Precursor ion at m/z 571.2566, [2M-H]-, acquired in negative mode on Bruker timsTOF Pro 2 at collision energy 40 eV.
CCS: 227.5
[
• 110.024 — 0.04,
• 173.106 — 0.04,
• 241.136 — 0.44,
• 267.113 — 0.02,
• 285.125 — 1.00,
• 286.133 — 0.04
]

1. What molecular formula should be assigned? C16H18N2O3
2. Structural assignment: Cc1cccc2[nH]cc(CCNC(=O)C3CC3C(=O)O)c12
3. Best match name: 2-{[2-(4-methyl-1H-indol-3-yl)ethyl]carbamoyl}cyclopropane-1-carboxylic acid
